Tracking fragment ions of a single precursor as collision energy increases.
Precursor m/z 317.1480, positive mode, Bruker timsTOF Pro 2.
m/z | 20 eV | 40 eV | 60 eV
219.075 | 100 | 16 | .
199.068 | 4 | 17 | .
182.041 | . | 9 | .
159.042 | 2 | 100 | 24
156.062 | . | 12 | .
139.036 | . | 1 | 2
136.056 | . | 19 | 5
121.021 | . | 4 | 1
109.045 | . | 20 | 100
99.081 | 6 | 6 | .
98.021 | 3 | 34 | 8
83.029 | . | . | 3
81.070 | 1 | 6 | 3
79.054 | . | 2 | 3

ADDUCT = [M+H]+
FORMULA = C15H19F3N2O2
NAME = 3-(4-methyloxan-4-yl)-1-(2,2,2-trifluoro-1-phenylethyl)urea
SMILES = CC1(NC(=O)NC(c2ccccc2)C(F)(F)F)CCOCC1
